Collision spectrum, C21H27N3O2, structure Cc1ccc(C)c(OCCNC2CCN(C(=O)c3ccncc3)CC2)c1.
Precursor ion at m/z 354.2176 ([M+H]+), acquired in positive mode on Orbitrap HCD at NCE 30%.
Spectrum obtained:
#Ion m/z  height  label
44.050  23  C2H6N+
84.081  21  C5H10N+
106.029  511  C6H4NO+
135.055  72  C7H7N2O+
177.103  90  C10H13N2O+
178.123  48  C11H16NO+
189.102  1000  C11H13N2O+
232.145  438  C13H18N3O+
354.217  66  C21H28N3O2+
